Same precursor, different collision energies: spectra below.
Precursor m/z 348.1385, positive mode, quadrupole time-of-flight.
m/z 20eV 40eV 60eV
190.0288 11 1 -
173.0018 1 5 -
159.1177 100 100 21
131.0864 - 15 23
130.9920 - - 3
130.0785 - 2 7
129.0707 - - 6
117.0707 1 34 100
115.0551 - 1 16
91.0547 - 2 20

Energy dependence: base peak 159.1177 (C12H15+) at low CE -> 117.0707 (C9H9+) at high CE.
ADDUCT	[M+H]+
FRAGMENTS	159.1177 C12H15+; 131.0864 C10H11+; 117.0707 C9H9+; 115.0551 C9H7+; 91.0547 C7H7+
FORMULA	C17H21N3O3S
SMILES	CC(NC(=O)CS(=O)(=O)c1ncc[nH]1)c1ccc2c(c1)CCCC2
